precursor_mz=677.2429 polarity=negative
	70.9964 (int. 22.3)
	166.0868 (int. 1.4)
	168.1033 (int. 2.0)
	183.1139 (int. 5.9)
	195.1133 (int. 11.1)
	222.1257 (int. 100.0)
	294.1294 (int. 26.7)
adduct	[2M-H]-
neutral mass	339.1253
formula	C15H21N3O4S
name	4-methyl-2-({[1-(2-methylpropyl)-5-oxopyrrolidin-3-yl]formamido}methyl)-1,3-thiazole-5-carboxylic acid
smiles	N1(CC(C)C)CC(C(=O)NCc2nc(C)c(C(=O)O)s2)CC1=O
instrument	Bruker timsTOF Pro 2
collision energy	60 eV
ccs	257.3
